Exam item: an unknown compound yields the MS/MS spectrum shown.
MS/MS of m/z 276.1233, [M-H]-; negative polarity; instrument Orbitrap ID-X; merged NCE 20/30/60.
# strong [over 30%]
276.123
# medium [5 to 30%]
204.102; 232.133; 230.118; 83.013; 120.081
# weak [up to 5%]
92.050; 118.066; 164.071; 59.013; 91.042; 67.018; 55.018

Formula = C15H19NO4
Groups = carboxylic acid, amide, benzene ring
Smiles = CCOC1CC1C(=O)Nc1ccc(CCC(=O)O)cc1
